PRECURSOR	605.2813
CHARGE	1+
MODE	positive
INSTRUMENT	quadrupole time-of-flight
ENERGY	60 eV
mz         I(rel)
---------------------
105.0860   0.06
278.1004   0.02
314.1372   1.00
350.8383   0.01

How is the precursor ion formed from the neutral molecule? [2M+Na]+
Neutral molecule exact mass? 291.1471
Suggest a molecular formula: C16H21NO4
